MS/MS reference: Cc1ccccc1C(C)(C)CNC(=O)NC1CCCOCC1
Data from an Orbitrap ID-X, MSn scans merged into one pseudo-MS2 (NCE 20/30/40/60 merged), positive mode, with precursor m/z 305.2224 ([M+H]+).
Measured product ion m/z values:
strong (>30%): 81.0697 [C6H9+] 116.1066 [C6H14NO+] 99.0802 [C6H11O+]
medium (5-30%): 55.0541 [C4H7+] 41.0386 [C3H5+] 79.0541 [C6H7+] 105.0694 69.0697 [C5H9+] 57.0334 [C3H5O+] 53.0385 [C4H5+] 43.0178 [C2H3O+]
weak (<5%): 305.2227 45.0335 [C2H5O+] 135.0426 80.0368 [C4H4N2+] 119.0487 43.0542 [C3H7+]
